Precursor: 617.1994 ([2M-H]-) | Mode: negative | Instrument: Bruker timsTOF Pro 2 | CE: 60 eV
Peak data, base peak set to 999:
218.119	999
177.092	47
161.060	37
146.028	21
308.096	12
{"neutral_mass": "309.1035", "formula": "C15H19NO4S", "smiles": "COc1cccc(CCC(=O)NC2(C(=O)O)CCSC2)c1"}
